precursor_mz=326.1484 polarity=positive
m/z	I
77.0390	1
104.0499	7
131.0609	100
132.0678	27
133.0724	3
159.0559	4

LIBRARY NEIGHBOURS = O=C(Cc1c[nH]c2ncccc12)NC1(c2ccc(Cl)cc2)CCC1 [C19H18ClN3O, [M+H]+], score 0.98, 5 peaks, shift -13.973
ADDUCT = [M+H]+
FORMULA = C16H18F3N3O
PRECURSOR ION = C16H19F3N3O+
FRAGMENTS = 159.0559 C9H7N2O+, 131.0609 C8H7N2+, 104.0499 C7H6N+
SMILES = O=C(Cc1c[nH]c2ncccc12)N(CC1CCC1)CC(F)(F)F
INSTRUMENT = Bruker timsTOF Pro 2
COLLISION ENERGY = 60 eV
CCS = 178.5
